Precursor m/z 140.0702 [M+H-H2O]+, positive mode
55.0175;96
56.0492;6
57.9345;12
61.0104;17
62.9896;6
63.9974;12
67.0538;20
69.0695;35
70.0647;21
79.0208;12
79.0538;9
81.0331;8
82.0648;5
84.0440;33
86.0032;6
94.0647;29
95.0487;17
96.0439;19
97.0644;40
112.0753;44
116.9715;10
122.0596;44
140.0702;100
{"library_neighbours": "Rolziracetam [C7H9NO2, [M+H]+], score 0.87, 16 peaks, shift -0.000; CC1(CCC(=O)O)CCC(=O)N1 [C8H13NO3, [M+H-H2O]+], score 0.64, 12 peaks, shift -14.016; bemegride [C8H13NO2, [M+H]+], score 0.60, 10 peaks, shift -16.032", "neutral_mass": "157.0739", "formula": "C7H11NO3", "groups": "carboxylic acid, lactam", "smiles": "O=C(O)CCC1CCC(=O)N1", "instrument": "Orbitrap ID-X", "collision_energy": "NCE 30%"}
